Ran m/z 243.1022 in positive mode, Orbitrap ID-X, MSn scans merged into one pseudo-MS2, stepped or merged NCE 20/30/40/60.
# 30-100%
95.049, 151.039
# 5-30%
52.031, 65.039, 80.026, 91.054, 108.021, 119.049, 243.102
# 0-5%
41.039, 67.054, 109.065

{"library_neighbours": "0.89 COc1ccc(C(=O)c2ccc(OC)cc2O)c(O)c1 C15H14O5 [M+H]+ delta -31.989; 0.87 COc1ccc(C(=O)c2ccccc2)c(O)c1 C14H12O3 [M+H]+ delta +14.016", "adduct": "[M+H]+", "neutral_mass": "242.0943", "formula": "C15H14O3", "class": "Benzenoids > Benzene and substituted derivatives > Benzophenones", "smiles": "COc1ccc(C(=O)c2ccc(C)cc2)c(O)c1", "name": "Mexenone"}
